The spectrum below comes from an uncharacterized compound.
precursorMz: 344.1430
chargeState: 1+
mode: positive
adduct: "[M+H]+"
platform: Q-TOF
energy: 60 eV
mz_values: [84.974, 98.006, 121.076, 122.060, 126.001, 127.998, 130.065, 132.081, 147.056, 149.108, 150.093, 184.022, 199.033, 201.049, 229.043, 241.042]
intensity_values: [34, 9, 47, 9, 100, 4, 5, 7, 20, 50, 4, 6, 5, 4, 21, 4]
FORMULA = C18H21N3O2S
SMILES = Cc1nscc1C(=O)N1CCCc2c(NC(=O)C(C)C)cccc21
